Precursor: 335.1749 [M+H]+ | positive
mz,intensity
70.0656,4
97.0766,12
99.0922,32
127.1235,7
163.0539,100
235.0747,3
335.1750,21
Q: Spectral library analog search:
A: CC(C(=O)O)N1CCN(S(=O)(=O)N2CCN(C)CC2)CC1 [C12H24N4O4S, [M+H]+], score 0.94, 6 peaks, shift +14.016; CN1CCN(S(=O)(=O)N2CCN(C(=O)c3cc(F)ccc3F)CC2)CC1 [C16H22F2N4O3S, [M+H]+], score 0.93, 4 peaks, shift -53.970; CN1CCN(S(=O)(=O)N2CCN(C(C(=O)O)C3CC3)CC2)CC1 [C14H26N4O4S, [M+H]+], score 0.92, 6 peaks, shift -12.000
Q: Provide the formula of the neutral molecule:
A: C13H26N4O4S
Q: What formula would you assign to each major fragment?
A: 127.1235 C7H15N2+; 99.0922 C5H11N2+; 97.0766 C5H9N2+
Q: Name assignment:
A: 2-{4-[(4-methylpiperazin-1-yl)sulfonyl]piperazin-1-yl}butanoic acid
Q: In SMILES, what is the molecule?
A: CCC(C(=O)O)N1CCN(S(=O)(=O)N2CCN(C)CC2)CC1
Q: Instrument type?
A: Bruker timsTOF Pro 2
Q: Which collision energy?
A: 20/40/60 eV combined
Q: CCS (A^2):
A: 178.5
